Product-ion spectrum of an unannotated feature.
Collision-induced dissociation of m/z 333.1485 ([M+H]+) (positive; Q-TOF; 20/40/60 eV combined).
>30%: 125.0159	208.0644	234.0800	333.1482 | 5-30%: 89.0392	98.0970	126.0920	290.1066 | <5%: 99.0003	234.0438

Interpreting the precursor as [M+H]+ gives M = 333.1485 - 1.0073, i.e. 332.1412 Da.
Note: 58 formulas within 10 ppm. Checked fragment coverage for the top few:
C14H24N2O5S +1.9 ppm, 100%
C17H21ClN4O +2.5 ppm, 100%
C16H21N4O2P +3.0 ppm, 100%
Fragment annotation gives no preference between C17H21ClN4O and C14H24N2O5S; C17H21ClN4O is the formula (+2.5 ppm, RDBE 9).
Working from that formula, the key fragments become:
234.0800 C12H13ClN3+, loss of C5H9NO
208.0644 C10H11ClN3+, loss of C7H11NO
126.0920 C7H12NO+, loss of C10H10ClN3
125.0159 C7H6Cl+, loss of C10H16N4O; chlorobenzyl
98.0970 C6H12N+, loss of C11H10ClN3O
Taken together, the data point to CC1NCCCC1C(=O)Nc1nccn1Cc1ccccc1Cl (C17H21ClN4O).
The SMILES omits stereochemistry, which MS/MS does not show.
